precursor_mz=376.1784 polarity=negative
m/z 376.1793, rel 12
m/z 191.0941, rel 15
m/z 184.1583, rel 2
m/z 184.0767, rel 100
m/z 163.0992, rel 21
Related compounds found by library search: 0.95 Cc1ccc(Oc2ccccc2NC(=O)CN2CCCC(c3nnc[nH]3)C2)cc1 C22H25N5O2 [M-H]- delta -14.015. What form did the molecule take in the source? [M-H]-. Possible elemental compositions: C16H26F3N5S (-1.1 ppm), C14H29F2NO8 (-1.2 ppm), C21H23N5O2 (+1.3 ppm), C15H25F2N5O4 (-4.7 ppm); 60 CHNOPSFCl formulas within 10 ppm. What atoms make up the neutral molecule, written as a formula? C21H23N5O2. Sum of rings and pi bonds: 13. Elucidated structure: O=C(CN1CCCC(c2nnc[nH]2)C1)Nc1ccccc1Oc1ccccc1. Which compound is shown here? N-(2-phenoxyphenyl)-2-[3-(4H-1,2,4-triazol-3-yl)piperidin-1-yl]acetamide. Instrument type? Bruker timsTOF Pro 2. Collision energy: 20 eV. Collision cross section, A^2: 187.8.
